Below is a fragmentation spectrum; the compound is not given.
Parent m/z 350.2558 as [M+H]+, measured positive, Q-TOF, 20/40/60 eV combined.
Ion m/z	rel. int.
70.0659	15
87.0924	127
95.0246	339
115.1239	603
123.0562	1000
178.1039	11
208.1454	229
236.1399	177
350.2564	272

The [M+H]+ assignment implies a neutral mass of 350.2558 - 1.0073 = 349.2485 Da.
With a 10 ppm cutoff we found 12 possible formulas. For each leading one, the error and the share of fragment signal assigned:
C15H32FN5O3 -1.1 ppm, 100%
C18H31N5O2 +2.1 ppm, 100%
C13H32ClN9 +4.6 ppm, 100%
Tie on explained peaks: C18H31N5O2 vs C13H32ClN9. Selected C18H31N5O2 at +2.1 ppm, RDBE 6.
Consistent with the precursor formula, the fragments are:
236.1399 C12H18N3O2+, loss of C6H14N2
208.1454 C11H18N3O+, loss of C7H14N2O
123.0562 C6H7N2O+, loss of C12H25N3O
115.1239 C6H15N2+, loss of C12H17N3O2
95.0246 C4H3N2O+, loss of C14H29N3O
Which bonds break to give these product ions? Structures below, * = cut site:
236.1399 *C(=O)C(CC(C)C)NC(=O)c1cnn(CC)c1
208.1454 *C(CC(C)C)NC(=O)c1cnn(CC)c1
123.0562 *C(=O)c1cnn(CC)c1
115.1239 *N1CCC(N(C)C)C1
Solution: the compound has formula C18H31N5O2 and SMILES CCn1cc(C(=O)NC(CC(C)C)C(=O)N2CCC(N(C)C)C2)cn1.
Be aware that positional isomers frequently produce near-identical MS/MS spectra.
